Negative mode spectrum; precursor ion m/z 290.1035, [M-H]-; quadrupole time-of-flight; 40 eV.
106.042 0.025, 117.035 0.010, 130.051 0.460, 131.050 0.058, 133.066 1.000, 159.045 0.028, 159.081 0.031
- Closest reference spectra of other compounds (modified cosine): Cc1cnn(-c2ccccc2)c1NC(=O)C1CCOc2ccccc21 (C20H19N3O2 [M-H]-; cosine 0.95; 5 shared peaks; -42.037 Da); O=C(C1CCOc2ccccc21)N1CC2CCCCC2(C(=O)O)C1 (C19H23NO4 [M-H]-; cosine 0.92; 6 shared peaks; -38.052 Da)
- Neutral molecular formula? C15H17NO5
- Annotate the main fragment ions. 159.081 C11H11O-; 133.066 C9H9O-; 131.050 C9H7O-; 130.051 C5H8NO3-
- Translate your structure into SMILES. O=C(O)C1COCCN1C(=O)C1CCOc2ccccc21
